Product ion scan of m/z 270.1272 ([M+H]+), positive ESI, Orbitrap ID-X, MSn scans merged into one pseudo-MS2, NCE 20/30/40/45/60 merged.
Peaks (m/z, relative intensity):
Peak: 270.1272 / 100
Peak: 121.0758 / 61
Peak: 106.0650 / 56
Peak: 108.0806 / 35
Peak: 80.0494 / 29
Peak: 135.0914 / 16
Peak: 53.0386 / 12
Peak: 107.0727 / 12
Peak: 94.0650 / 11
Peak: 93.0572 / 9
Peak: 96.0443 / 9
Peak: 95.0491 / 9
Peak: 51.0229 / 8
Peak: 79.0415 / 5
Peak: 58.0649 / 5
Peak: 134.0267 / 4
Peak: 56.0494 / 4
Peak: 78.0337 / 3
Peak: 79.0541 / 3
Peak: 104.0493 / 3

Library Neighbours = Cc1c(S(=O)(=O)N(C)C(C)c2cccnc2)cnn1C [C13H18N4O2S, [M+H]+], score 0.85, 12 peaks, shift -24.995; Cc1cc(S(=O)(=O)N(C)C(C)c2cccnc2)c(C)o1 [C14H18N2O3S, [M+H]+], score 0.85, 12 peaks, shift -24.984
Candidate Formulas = C12H19N3O2S (+0.5 ppm), C11H21ClFNO3 (+1.9 ppm), C20H15N (-2.0 ppm), C7H14F3N7O (-4.7 ppm); 10 CHNOPSFCl formulas within 5 ppm
Formula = C12H19N3O2S
Fragments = 135.0914 C8H11N2+, 121.0758 C7H9N2+, 108.0806 C7H10N+, 107.0727 C7H9N+, 106.0650 C7H8N+, 94.0650 C6H8N+, 80.0494 C5H6N+, 53.0386 C4H5+
Groups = sulfonamide, pyridine, pyrrolidine
Smiles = CC(c1cccnc1)N(C)S(=O)(=O)N1CCCC1
